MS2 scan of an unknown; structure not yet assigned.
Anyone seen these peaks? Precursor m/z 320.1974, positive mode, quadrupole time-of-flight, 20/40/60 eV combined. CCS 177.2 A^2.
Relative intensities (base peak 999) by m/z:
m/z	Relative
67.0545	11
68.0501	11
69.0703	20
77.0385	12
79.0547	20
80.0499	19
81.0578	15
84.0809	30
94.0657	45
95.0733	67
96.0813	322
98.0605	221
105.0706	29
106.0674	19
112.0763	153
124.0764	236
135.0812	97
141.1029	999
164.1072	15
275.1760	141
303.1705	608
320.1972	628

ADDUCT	[M+H]+
FORMULA	C17H25N3O3
SMILES	C(N)(=O)C1CCN(CC(=O)NCCc2ccc(OC)cc2)CC1
